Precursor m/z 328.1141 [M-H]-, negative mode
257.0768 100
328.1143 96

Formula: C14H20FN3O3S
Groups: amide, tertiary amine, sulfonamide, benzene ring, piperidine, aryl fluoride
Smiles: NC(=O)CCN1CCC(NS(=O)(=O)c2ccc(F)cc2)CC1
Name: 3-[4-(4-fluorobenzenesulfonamido)piperidin-1-yl]propanamide
Instrument: Bruker timsTOF Pro 2
Collision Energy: 20 eV
Ccs: 178.1
